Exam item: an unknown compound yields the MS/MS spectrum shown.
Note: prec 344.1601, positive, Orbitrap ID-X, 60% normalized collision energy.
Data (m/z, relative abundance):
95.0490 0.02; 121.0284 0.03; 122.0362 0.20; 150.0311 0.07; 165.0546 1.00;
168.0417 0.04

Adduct [M+H]+ -> M = 344.1601 - 1.0073 = 343.1528 Da
My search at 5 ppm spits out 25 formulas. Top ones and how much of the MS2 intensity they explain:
C18H21N3O4 -1.1 ppm, 100%
C13H22ClN7O2 +1.4 ppm, 97%
C12H22N7O3P +1.9 ppm, 97%
C13H24F3N3O2S -3.8 ppm, 98%
C15H22FN3O5 -4.4 ppm, 100%
Tied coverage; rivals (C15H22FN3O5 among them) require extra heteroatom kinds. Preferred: C18H21N3O4, -1.1 ppm, RDBE 10.
Breaking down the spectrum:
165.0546 C9H9O3+, loss of C9H13N3O
150.0311 C8H6O3+, loss of C10H16N3O
122.0362 C7H6O2+, loss of C11H16N3O2
Possible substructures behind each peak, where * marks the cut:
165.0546 *C(=O)c1cccc(OC)c1OC
Output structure COc1cccc(C(=O)N2CCCC(Oc3cccnn3)C2)c1OC, formula C18H21N3O4.
